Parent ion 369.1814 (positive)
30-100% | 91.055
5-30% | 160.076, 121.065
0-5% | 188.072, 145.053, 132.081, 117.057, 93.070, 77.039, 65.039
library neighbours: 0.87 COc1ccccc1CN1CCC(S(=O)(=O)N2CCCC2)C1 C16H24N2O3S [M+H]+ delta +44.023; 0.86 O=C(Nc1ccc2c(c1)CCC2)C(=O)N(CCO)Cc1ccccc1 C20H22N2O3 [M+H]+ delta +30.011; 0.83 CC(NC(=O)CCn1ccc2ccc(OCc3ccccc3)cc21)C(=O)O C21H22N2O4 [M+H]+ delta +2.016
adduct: [M+H]+
formula: C21H24N2O4
fragments: 160.076 C10H10NO+, 121.065 C8H9O+, 91.055 C7H7+
diagnostic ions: 91.055 = benzyl/tropylium; 77.039 = phenyl
smiles: COc1ccccc1CN(CCO)C(=O)c1ccc2c(c1)NC(=O)C2(C)C
name: N-(2-hydroxyethyl)-N-[(2-methoxyphenyl)methyl]-3,3-dimethyl-2-oxo-2,3-dihydro-1H-indole-6-carboxamide
instrument: Bruker timsTOF Pro 2
collision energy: 60 eV
ccs: 192.3
